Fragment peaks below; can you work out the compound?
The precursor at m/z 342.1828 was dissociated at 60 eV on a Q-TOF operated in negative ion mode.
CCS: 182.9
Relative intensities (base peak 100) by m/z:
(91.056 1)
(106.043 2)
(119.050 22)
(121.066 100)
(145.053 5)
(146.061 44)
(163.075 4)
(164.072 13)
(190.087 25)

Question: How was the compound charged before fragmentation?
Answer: [M-H]-
Question: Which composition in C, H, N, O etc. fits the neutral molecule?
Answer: C19H25N3O3
Question: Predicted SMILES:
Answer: Cc1cc(C)c(O)c(C(=O)NC2CCc3c(nc(C)n3CCO)C2)c1
